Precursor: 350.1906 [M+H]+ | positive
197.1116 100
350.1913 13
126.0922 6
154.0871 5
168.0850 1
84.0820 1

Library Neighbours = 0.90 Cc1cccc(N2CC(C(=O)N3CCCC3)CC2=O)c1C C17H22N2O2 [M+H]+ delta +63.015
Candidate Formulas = C11H27N9S2 (+0.7 ppm), C18H27N3O2S (+2.7 ppm), C11H27F3N5O2P (-6.1 ppm); 38 CHNOPSFCl formulas within 10 ppm
Formula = C18H27N3O2S
Fragments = 197.1116 C10H17N2S+; 154.0871 C8H12NO2+; 126.0922 C7H12NO+
Groups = amide, piperidine, thiazole
Smiles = CC(=O)NC1(C(=O)N2CCCC(c3nc(C)c(C)s3)C2)CCCC1
Instrument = Bruker timsTOF Pro 2
Collision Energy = 20 eV
Ccs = 176.4
